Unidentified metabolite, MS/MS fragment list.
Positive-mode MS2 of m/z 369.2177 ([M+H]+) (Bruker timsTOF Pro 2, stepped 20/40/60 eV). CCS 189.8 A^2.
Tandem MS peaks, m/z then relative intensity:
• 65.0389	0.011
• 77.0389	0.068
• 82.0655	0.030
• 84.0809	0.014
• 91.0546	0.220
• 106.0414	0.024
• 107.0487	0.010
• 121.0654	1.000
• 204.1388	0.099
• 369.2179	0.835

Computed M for [M+H]+: 369.2177 - 1.0073 = 368.2104
Only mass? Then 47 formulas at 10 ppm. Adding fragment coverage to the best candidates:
C15H28N8OS -0.7 ppm, 100%
C22H28N2O3 +1.2 ppm, 100%
C19H29FN2O4 -1.9 ppm, 100%
C18H24N8O +8.5 ppm, 100%
The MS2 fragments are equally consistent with C22H28N2O3 and with C18H24N8O; C22H28N2O3 is the formula (+1.2 ppm, RDBE 10).
Breaking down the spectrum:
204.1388 C13H18NO+, loss of C9H11NO2
121.0654 C8H9O+, loss of C14H20N2O2
91.0546 C7H7+, loss of C15H22N2O3; benzyl/tropylium
82.0655 C5H8N+, loss of C17H21NO3
77.0389 C6H5+, loss of C16H24N2O3; phenyl
The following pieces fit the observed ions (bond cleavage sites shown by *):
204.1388 *C1CCN(Cc2cccc(OC)c2)CC1
91.0546 *Cc1cccc(*)c1
82.0655 *C1CCN(*)CC1
77.0389 *c1ccccc1
In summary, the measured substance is COc1cccc(CN2CCC(NC(=O)CCOc3ccccc3)CC2)c1, of composition C22H28N2O3.
